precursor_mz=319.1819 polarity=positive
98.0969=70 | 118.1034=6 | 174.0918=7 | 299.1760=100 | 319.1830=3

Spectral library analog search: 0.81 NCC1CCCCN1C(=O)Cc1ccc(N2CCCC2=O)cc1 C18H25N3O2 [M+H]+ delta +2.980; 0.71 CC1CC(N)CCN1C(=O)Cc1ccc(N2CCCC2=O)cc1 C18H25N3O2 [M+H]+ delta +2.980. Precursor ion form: [M+H]+. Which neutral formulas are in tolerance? C19H27O2P (-0.8 ppm), C18H23FN2O2 (+0.8 ppm), C12H25F3N2O4 (-6.3 ppm); 25 CHNOPSFCl formulas within 10 ppm. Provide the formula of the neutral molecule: C18H23FN2O2. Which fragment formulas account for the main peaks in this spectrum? 299.1760 C18H23N2O2+; 174.0918 C11H12NO+; 118.1034 C6H13FN+; 98.0969 C6H12N+. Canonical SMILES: CC1(F)CCCN(C(=O)Cc2cccc(N3CCCC3=O)c2)C1. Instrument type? Bruker timsTOF Pro 2. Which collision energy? 20 eV. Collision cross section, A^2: 177.0.
